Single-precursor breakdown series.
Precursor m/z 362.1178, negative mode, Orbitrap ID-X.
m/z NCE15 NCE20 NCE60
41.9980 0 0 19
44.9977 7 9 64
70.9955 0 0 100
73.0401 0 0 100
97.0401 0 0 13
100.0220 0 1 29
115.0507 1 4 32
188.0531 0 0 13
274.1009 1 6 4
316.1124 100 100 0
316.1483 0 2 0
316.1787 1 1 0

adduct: [M+HCOO]-
formula: C16H19N3O2S
smiles: O=C(CNC(C)=O)NCc1sc(-c2ccccc2C)nc1C
